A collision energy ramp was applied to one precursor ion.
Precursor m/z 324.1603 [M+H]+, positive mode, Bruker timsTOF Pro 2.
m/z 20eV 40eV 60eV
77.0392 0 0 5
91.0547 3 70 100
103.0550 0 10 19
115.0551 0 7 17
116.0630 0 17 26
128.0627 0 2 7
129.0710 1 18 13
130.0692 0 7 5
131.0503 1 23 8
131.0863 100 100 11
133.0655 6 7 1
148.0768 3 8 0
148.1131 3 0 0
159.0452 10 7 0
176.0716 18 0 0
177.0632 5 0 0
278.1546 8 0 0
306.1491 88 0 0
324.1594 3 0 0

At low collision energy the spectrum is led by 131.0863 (C10H11+); at high energy, 91.0547 (C7H7+) takes over.
fragments: 306.1491 C20H20NO2+; 176.0716 C10H10NO2+; 159.0452 C10H7O2+; 131.0863 C10H11+; 131.0503 C9H7O+; 129.0710 C10H9+; 116.0630 C9H8+; 115.0551 C9H7+
formula: C20H21NO3
smiles: O=C(CCc1ccccc1C(=O)O)NC1CC(c2ccccc2)C1
